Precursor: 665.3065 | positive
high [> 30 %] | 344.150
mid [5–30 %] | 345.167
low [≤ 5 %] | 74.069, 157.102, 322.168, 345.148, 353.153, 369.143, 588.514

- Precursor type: [2M+Na]+
- Formula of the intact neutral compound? C18H19N5O
- Tentative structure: c1cc(C(=O)Nc2cnn(Cc3ccncc3)c2)cc(N(C)C)c1
- Instrument: Bruker timsTOF Pro 2
- CE: stepped 20/40/60 eV
- Collision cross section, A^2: 255.9
